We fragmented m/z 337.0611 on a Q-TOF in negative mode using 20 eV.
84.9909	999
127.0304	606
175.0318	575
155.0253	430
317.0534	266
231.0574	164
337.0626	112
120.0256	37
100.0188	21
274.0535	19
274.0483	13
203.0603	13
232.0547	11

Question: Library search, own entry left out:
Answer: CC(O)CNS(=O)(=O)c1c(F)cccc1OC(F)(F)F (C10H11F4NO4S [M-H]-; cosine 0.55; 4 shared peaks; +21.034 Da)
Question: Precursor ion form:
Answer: [M-H]-
Question: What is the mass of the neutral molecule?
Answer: 338.0678
Question: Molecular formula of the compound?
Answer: C16H10F4N2O2
Question: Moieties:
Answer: amide; nitrile; benzene ring; trifluoromethyl; aryl fluoride
Question: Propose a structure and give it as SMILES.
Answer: N#Cc1ccc(CNC(=O)c2ccccc2OC(F)(F)F)c(F)c1
